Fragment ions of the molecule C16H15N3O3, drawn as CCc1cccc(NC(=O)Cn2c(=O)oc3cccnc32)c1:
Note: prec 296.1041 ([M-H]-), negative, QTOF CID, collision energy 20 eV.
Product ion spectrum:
> {121.041, 13}
> {135.020, 34}
> {149.036, 100}
> {253.098, 86}
> {296.104, 4}
